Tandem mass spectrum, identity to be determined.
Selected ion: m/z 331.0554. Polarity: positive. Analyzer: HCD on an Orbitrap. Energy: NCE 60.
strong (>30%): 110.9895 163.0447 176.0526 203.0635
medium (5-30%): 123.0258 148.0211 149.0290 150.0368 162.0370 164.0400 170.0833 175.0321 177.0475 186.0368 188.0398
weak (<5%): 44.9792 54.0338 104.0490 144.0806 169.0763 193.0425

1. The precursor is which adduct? [M+H]+
2. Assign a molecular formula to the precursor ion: C16H15N2O2S2+
3. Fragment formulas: 203.0635 C11H11N2S+, 176.0526 C10H10NS+, 150.0368 C8H8NS+, 123.0258 C7H7S+, 110.9895 C5H3OS+
4. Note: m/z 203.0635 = C11H11N2S+
5. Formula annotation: C16H14N2O2S2
6. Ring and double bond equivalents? 11
7. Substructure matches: ester; benzene ring; thiophene; thiazole
8. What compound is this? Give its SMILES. Cc1cccc2sc(N3CC(OC(=O)c4ccsc4)C3)nc12
